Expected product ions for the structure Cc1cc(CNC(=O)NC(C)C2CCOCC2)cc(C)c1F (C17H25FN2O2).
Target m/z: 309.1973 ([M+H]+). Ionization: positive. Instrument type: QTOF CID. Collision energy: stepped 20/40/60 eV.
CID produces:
>30%: 113.0964 [C7H13O+],137.0766 [C9H10F+]
5-30%: 95.0858 [C7H11+],115.0544 [C9H7+],130.1232 [C7H16NO+],154.1033 [C9H13FN+],309.1976 [C17H26FN2O2+]
<5%: 67.0540 [C5H7+],69.0699 [C5H9+],91.0544 [C7H7+],109.0452 [C7H6F+],122.0526 [C8H7F+]
